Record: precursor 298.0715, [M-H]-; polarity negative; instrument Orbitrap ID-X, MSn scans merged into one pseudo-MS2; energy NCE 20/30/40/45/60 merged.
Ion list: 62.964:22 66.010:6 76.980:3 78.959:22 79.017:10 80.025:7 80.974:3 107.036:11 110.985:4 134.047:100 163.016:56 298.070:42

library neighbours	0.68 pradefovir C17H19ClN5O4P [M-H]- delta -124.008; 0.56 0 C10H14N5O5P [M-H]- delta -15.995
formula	C10H14N5O4P
precursor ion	C10H13N5O4P-
class	Imidazopyrimidines / Purines and purine derivatives
name	Besifovir
smiles	c1(N)ncc2ncn(CC3(OCP(=O)(O)O)CC3)c2n1
